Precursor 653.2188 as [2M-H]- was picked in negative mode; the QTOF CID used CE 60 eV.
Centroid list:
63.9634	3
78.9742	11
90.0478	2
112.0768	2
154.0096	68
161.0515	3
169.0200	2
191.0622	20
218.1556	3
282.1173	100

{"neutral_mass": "327.1140", "formula": "C15H21NO5S", "groups": "carboxylic acid, methoxy, sulfonamide, benzene ring", "smiles": "O=S(=O)(NC1CCCCC1OC)c1ccc(CC(=O)O)cc1"}
